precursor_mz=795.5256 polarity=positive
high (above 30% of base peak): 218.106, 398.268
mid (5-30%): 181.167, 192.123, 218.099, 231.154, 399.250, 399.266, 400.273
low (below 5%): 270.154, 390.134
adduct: [2M+H]+
formula: C21H31N7O
fragments: 398.268 C21H32N7O+, 192.123 C9H14N5+
smiles: c1cnc(C(NC(=O)NCC2(N)C3CC4CC(C3)CC2C4)c2nccn2C)n1C
name: 1-[(2-aminoadamantan-2-yl)methyl]-3-[bis(1-methyl-1H-imidazol-2-yl)methyl]urea
instrument: Bruker timsTOF Pro 2
collision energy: 20/40/60 eV combined
